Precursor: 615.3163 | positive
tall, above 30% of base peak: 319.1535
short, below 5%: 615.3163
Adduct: [2M+Na]+
Formula: C17H20N4O
Instrument: Bruker timsTOF Pro 2
Collision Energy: stepped 20/40/60 eV
Ccs: 256.6
